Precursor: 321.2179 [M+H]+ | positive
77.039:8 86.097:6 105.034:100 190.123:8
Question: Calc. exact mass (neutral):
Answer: 320.2100
Question: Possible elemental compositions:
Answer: C15H29FN2O4 (-1.6 ppm), C18H28N2O3 (+2.0 ppm), C16H33O4P (-3.2 ppm); 15 CHNOPSFCl formulas within 10 ppm
Question: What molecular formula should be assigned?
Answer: C18H28N2O3
Question: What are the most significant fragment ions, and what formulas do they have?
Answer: 190.123 C12H16NO+, 105.034 C7H5O+, 77.039 C6H5+
Question: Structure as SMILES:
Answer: CCC(C)C(NC(=O)c1ccccc1)C(=O)NCC(C)(O)CC
Question: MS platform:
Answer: Bruker timsTOF Pro 2
Question: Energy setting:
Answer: 40 eV
Question: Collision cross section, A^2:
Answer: 180.2
